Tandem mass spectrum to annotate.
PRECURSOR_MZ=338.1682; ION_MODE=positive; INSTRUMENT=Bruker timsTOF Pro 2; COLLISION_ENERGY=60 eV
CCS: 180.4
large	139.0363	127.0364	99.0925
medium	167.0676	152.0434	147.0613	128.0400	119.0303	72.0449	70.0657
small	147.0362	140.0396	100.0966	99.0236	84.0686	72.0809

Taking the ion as [M+H]+, the neutral mass is 338.1682 - 1.0073 = 337.1609 Da.
At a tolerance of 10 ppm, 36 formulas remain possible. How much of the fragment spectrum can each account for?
C12H19N9O3 -0.5 ppm, 94%
C14H22F3N3O3 -1.2 ppm, 99%
C17H21F2N3O2 +2.2 ppm, 99%
C10H18F3N9O +6.8 ppm, 99%
While C17H21F2N3O2 and C14H22F3N3O3 explain an equal share of the peaks, the assignment goes to C17H21F2N3O2 (+2.2 ppm, RDBE 8).
What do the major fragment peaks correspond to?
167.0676 C10H9F2+, loss of C7H13N3O2
139.0363 C8H5F2+, loss of C9H17N3O2
127.0364 C7H5F2+, loss of C10H17N3O2
99.0925 C5H11N2+, loss of C12H11F2NO2
70.0657 C4H8N+, loss of C13H14F2N2O2
The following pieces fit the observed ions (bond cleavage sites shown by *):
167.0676 *CC1(c2ccc(F)cc2F)CC1
70.0657 *NCC1(*)CC1
Assigned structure N1(CC(=O)NCC2(c3ccc(F)cc3F)CC2)CCN(C)C(=O)C1; molecular formula C17H21F2N3O2.
